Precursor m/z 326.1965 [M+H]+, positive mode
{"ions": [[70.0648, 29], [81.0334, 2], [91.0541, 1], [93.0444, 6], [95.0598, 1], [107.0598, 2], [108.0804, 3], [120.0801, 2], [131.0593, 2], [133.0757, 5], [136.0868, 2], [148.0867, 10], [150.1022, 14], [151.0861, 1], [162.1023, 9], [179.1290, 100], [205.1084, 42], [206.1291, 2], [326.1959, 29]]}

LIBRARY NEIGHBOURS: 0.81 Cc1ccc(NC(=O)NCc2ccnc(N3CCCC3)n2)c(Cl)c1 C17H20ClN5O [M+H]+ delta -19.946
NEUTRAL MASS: 325.1903
FORMULA: C18H23N5O
FRAGMENTS: 205.1084 C10H13N4O+; 179.1290 C9H15N4+; 162.1023 C9H12N3+; 150.1022 C8H12N3+; 148.0867 C8H10N3+; 133.0757 C8H9N2+; 93.0444 C5H5N2+; 70.0648 C4H8N+
DIAGNOSTIC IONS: 70.0648 = pyrrolinium (proline/pyrrolidine immonium)
SMILES: Cc1ccc(NC(=O)NCc2nccc(N3CCCC3)n2)c(C)c1
INSTRUMENT: Orbitrap ID-X
COLLISION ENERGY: NCE 20/30/60 merged
